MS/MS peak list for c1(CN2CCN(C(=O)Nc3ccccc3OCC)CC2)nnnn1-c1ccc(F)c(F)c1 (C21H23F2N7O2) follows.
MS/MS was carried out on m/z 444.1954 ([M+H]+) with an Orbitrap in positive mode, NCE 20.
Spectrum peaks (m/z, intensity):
99.0913 -- 100 <C5H11N2+>, 262.1549 -- 63 <C14H20N3O2+>, 281.1323 -- 27 <C12H15F2N6+>, 97.0103 -- 4, 70.0648 -- 4 <C4H8N+>, 154.0681 -- 3, 279.1053 -- 3, 366.0995 -- 3
